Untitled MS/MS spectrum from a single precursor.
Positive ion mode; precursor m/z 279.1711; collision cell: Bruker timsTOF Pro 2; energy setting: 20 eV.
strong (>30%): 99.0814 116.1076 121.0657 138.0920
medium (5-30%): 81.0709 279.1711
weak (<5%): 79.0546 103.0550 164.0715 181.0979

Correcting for [M+H]+, the parent compound comes out at 279.1711 - 1.0073 = 278.1638 Da.
Against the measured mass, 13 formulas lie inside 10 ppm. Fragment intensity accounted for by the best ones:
C8H22N8OS +0.3 ppm, 72%
C15H22N2O3 +2.8 ppm, 93%
C9H23N6O2P +6.5 ppm, 91%
C8H19FN8O2 +8.4 ppm, 73%
Record: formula C15H22N2O3; mass accuracy +2.8 ppm; RDBE 6; chosen by fragment support.
Fragment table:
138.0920 C8H12NO+, loss of C7H11NO2
121.0657 C8H9O+, loss of C7H14N2O2
116.1076 C6H14NO+, loss of C9H9NO2
99.0814 C6H11O+, loss of C9H12N2O2
81.0709 C6H9+, loss of C9H14N2O3
Proposed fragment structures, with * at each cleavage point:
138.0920 *NCCc1ccccc1O
121.0657 *CCc1ccccc1O
116.1076 *NC1CCCOCC1
99.0814 *C1CCCOCC1
So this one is 3-[2-(2-hydroxyphenyl)ethyl]-1-(oxepan-4-yl)urea, C15H22N2O3, with SMILES O=C(NCCc1ccccc1O)NC1CCCOCC1.
